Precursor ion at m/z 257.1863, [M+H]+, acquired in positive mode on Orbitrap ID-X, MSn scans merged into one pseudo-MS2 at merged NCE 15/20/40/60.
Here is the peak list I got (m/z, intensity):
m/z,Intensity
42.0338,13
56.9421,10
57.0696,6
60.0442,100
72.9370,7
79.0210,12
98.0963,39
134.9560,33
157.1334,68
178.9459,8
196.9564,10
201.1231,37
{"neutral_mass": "256.1787", "formula": "C13H24N2O3", "groups": "primary amine; carbamate; piperidine", "smiles": "CC(C)(C)OC(=O)N1CCC2(CC1)CC(N)CO2"}
